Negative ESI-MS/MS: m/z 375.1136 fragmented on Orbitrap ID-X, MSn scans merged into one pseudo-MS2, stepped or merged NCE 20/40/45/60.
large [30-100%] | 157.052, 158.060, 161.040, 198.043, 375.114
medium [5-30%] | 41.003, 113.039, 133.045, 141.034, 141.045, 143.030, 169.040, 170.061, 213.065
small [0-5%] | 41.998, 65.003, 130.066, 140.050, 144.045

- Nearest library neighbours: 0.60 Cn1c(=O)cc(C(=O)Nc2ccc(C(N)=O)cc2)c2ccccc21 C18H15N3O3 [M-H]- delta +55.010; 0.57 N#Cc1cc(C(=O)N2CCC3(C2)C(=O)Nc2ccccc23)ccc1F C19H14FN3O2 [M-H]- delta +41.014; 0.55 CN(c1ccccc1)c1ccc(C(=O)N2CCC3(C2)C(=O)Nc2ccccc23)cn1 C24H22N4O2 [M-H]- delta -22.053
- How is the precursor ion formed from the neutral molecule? [M-H]-
- MolecularFormula: C22H17FN2O3
- formula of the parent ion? C22H16FN2O3-
- Rings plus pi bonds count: 15
- Structural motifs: amide; benzene ring; pyridine; furan; aryl fluoride
- Putative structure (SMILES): CN(Cc1cc(=O)[nH]c2ccccc12)C(=O)c1ccc(-c2ccc(F)cc2)o1
